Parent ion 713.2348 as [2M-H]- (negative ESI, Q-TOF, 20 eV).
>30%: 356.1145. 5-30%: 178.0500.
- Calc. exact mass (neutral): 357.1212
- Best-fit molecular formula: C19H19NO6
- Write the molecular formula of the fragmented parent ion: C38H37N2O12-
- Suggested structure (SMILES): COc1ccc(CC(=O)N2CC(C(=O)O)Oc3ccccc32)cc1OC
- Name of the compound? 4-[2-(3,4-dimethoxyphenyl)acetyl]-3,4-dihydro-2H-1,4-benzoxazine-2-carboxylic acid
